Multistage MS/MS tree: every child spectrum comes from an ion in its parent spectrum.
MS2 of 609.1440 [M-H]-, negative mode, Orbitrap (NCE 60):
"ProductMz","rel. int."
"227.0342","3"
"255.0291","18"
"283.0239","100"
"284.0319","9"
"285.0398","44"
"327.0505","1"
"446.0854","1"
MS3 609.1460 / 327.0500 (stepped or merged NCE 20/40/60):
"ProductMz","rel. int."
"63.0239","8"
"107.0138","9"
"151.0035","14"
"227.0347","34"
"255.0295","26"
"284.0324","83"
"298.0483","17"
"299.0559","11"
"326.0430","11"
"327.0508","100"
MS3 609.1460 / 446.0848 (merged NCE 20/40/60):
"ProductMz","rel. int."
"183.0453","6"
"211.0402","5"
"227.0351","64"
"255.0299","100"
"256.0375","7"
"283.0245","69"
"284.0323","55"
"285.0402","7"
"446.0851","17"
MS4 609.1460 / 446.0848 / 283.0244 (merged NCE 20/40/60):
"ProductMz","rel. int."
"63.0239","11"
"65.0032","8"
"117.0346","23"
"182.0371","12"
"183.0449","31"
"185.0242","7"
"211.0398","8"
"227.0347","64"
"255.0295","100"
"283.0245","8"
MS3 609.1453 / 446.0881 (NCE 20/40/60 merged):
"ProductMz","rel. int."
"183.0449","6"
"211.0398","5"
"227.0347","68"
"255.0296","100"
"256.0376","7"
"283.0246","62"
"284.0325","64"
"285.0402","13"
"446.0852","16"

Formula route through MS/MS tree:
C27H29O16-, minus C10H18O9 gives C17H11O7-
C27H29O16-, minus C6H11O5 gives C21H18O11-, minus C6H11O5 gives C15H7O6-
Formula	C27H30O16
Np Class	Shikimates and Phenylpropanoids > Flavonoids > Flavonols
Name	Kaempferol 3,7-diglucoside
Smiles	O=c1c(OC2OC(CO)C(O)C(O)C2O)c(-c2ccc(O)cc2)oc2cc(OC3OC(CO)C(O)C(O)C3O)cc(O)c12
